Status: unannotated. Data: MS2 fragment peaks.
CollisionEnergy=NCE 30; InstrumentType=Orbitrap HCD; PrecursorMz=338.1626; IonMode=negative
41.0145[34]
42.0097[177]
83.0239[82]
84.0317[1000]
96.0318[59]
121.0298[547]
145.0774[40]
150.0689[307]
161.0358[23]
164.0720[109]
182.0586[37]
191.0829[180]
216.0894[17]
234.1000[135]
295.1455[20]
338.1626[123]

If [M-H]- is correct, the neutral compound is 338.1626 + 1.0073 = 339.1699 Da.
Formula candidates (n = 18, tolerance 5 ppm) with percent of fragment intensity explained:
C10H23ClFN9O +0.2 ppm, 55%
C9H23FN9O2P +0.7 ppm, 96%
C18H21N5O2 +1.0 ppm, 99%
C15H22FN5O3 -2.3 ppm, 99%
C10H25N7O4S +3.0 ppm, 62%
Result: C18H21N5O2 (+1.0 ppm, RDBE 11). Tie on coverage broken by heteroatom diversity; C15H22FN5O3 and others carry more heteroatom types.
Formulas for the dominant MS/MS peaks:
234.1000 C10H12N5O2-, loss of C8H8
164.0720 C9H10NO2-, loss of C9H10N4
150.0689 C9H10O2-, loss of C9H10N5
84.0317 CH2N5-, loss of C17H18O2
83.0239 CHN5-, loss of C17H19O2
Name: N-{3-ethoxy-2-[(4-methylbenzyl)oxy]benzyl}-2H-tetrazol-5-amine; Formula: C18H21N5O2; SMILES: CCOc1cccc(CNc2nn[nH]n2)c1OCc1ccc(C)cc1
